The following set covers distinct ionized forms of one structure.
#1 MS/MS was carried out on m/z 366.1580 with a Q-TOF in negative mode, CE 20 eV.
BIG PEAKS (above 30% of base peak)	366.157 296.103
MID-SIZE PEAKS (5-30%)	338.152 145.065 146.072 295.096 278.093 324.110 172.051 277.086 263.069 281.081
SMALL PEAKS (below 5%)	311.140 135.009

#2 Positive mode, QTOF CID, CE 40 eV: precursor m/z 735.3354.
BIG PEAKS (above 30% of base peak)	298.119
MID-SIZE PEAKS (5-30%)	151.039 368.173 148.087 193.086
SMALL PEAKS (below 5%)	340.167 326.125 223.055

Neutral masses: 367.1653 from 366.1580 as [M-H]-, 367.1641 from 735.3354 as [2M+H]+.
Predicted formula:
C19H21N5O3
Annotate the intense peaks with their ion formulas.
from the [M-H]- precursor, 324.110 C16H14N5O3-, 263.069 C17H11O3-, 145.065 C10H9O-
Annotation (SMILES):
COc1ccc(C(=O)Nc2cc(-n3cnnn3)ccc2C)c(OC(C)C)c1
Proposed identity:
4-methoxy-N-[2-methyl-5-(1H-1,2,3,4-tetrazol-1-yl)phenyl]-2-(propan-2-yloxy)benzamide
